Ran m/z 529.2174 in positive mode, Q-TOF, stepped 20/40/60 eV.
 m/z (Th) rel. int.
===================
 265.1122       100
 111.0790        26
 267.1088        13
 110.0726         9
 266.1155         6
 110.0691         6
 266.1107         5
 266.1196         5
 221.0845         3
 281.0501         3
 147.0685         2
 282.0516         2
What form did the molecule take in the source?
[2M+H]+
Molecular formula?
C12H16N4OS
Determine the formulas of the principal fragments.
265.1122 C12H17N4OS+, 221.0845 C10H13N4S+, 110.0726 C5H8N3+
Compound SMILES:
Cc1nnc(Cn2c3c(sc2=O)CCCC3)n1C
